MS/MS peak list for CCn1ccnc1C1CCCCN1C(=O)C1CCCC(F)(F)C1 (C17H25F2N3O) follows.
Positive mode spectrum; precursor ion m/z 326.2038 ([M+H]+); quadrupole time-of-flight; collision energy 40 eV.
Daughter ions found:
large, over 30%: m/z 163.1238 / 97.0772 [C5H9N2+] / 306.1987 [C17H25FN3O+] / 180.1505
medium, 5 to 30%: m/z 84.0819 [C5H10N+] / 326.2055 [C17H26F2N3O+] / 111.0930 [C6H11N2+] / 99.0614 [C6H8F+] / 135.0926 / 136.1002 / 119.0666 [C6H9F2+]
small, up to 5%: m/z 190.1347 / 161.1081 / 121.0776 / 79.0553 / 288.1883
